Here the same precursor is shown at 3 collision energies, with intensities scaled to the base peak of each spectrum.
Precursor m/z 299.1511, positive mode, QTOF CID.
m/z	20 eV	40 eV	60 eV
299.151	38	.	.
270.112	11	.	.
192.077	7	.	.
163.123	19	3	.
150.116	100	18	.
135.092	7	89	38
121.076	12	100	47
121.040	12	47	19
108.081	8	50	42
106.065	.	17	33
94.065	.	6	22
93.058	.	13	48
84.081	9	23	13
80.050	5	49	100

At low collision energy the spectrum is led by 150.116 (C9H14N2+); at high energy, 80.050 (C5H6N+) takes over.
ADDUCT	[M+H]+
FORMULA	C16H18N4O2
SMILES	CCC(c1ccncc1)N(C)Cc1nc(-c2ccoc2)no1
NAME	{[3-(furan-3-yl)-1,2,4-oxadiazol-5-yl]methyl}(methyl)[1-(pyridin-4-yl)propyl]amine
